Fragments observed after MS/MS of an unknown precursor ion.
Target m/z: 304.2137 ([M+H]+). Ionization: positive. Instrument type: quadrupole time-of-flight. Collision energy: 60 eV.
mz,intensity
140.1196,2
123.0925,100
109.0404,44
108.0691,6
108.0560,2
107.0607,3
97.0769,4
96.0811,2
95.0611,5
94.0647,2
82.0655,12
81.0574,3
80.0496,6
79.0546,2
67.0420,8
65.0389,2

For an [M+H]+ ion, the uncharged species has mass 304.2137 - 1.0073 = 303.2064 Da.
Candidate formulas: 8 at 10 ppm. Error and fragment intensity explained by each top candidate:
C16H25N5O +1.7 ppm, 100%
C13H26FN5O2 -2.1 ppm, 76%
C14H30N3O2P -3.8 ppm, 76%
C15H30ClN3O -4.3 ppm, 16%
C13H29N5OS -9.4 ppm, 76%
C16H25N5O explains the most fragment signal, so it is taken as the formula (+1.7 ppm, 7 rings plus double bonds).
How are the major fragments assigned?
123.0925 C7H11N2+, loss of C9H15N3O
109.0404 C5H5N2O+, loss of C11H21N3
108.0691 C6H8N2+, loss of C10H18N3O
95.0611 C5H7N2+, loss of C11H19N3O
80.0496 C5H6N+, loss of C11H20N4O
The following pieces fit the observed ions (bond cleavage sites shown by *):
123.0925 *CCc1c(C)n[nH]c1C
109.0404 *C(=O)c1cc(C)n(*)n1
108.0691 *Cc1c(C)n[nH]c1C
95.0611 *c1c(C)n[nH]c1C
Result: 1-tert-butyl-N-[2-(3,5-dimethyl-1H-pyrazol-4-yl)ethyl]-5-methyl-1H-pyrazole-3-carboxamide | C16H25N5O | Cc1n[nH]c(C)c1CCNC(=O)c1cc(C)n(C(C)(C)C)n1
